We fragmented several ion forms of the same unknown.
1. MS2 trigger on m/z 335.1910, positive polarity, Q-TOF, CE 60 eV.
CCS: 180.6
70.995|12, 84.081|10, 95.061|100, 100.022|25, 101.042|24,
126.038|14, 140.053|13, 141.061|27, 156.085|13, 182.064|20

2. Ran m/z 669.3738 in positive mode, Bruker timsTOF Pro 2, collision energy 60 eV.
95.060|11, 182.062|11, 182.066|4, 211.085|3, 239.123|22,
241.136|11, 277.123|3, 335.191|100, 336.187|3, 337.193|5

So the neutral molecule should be 334.1837 from 335.1910 as [M+H]+; 334.1833 from 669.3738 as [2M+H]+.
- Molecular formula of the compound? C17H26N4OS
- Annotated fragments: from the [2M+H]+ precursor, 335.191 C17H27N4OS+, 241.136 C12H21N2OS+, 182.062 C9H12NOS+, 95.060 C5H7N2+
- Canonical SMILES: Cc1nc(C(C)(C)C)sc1C(=O)N(Cc1cnn(C)c1)C(C)C
